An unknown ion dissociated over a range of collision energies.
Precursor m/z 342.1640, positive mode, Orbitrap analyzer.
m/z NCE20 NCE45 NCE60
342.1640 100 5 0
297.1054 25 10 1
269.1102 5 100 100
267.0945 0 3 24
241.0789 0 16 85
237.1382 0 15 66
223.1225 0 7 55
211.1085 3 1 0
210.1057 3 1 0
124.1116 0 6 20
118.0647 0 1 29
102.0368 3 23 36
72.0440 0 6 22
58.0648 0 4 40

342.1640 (C19H24N3OS+) rules the low-energy spectrum, and 269.1102 (C16H17N2S+) rules the high-energy one.
Question: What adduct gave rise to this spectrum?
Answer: [M+H]+
Question: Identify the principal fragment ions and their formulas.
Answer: 297.1054 C17H17N2OS+; 269.1102 C16H17N2S+; 267.0945 C16H15N2S+; 241.0789 C14H13N2S+; 223.1225 C15H15N2+; 118.0647 C8H8N+; 102.0368 C4H8NS+; 72.0440 C3H6NO+
Question: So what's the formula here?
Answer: C19H23N3OS
Question: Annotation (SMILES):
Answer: C1CCc2c(nc(-c3cccc(C)c3)nc2SCC(=O)N(C)C)C1
